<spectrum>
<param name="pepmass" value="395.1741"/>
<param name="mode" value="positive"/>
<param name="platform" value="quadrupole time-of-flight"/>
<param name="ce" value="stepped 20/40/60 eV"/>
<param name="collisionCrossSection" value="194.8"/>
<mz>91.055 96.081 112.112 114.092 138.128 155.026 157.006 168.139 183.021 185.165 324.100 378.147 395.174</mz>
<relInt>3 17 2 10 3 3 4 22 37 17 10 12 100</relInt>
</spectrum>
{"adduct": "[M+H]+", "formula": "C20H27ClN2O4", "smiles": "C1COc2c(Cl)cc(CC(=O)N3CCC(C4CC(N)CCO4)CC3)cc2O1"}
